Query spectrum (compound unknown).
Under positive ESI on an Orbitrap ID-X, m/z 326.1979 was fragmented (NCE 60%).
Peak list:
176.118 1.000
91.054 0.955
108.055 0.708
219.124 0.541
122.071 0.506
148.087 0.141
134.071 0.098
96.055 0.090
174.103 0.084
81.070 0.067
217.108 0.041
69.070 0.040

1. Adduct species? [M+H]+
2. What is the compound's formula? C18H23N5O
3. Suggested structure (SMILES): O=C(NCc1ccccc1)NCC1CCN(c2ncccn2)CC1
